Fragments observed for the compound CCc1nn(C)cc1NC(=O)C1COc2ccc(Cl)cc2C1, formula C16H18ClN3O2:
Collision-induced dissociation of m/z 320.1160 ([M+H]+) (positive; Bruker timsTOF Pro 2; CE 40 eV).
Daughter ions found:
95.061 -- 48 / 103.054 -- 54 / 109.076 -- 86 / 124.087 -- 58 / 125.095 -- 36
126.103 -- 65 / 132.057 -- 58 / 138.103 -- 21 / 139.031 -- 96 / 152.082 -- 31
162.103 -- 33 / 167.026 -- 85 / 180.114 -- 100 / 320.117 -- 18
Ion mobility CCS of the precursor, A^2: 175.7
